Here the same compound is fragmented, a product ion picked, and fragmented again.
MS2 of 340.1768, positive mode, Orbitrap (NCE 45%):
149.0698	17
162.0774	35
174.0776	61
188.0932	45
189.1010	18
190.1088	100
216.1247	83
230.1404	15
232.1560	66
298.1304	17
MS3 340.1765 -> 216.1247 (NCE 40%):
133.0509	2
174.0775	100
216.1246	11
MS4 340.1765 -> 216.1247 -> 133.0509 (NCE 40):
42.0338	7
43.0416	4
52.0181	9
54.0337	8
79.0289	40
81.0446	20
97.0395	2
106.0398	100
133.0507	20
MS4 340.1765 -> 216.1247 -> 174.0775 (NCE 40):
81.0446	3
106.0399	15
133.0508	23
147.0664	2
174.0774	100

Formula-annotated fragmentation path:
C18H22N5O2+ -(C7H8O2)-> C11H14N5+ -(C5H9N)-> C6H5N4+
C18H22N5O2+ -(C7H8O2)-> C11H14N5+ -(C3H6)-> C8H8N5+
ADDUCT	[M+H]+
FORMULA	C18H21N5O2
SMILES	CCCN(CC1COc2ccccc2O1)c1ncnc2c1ncn2C
